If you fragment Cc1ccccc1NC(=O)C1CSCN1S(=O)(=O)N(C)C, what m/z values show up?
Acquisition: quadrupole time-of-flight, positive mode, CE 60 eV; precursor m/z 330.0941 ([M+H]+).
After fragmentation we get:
over 30%: 86.0060 [C3H4NS+]; 88.0217 [C3H6NS+]; 91.0545 [C7H7+]; 106.0653 [C7H8N+]; 108.0117 [C2H6NO2S+]; 120.0814 [C8H10N+]
5 to 30%: 108.0805 [C7H10N+]; 118.0654 [C8H8N+]
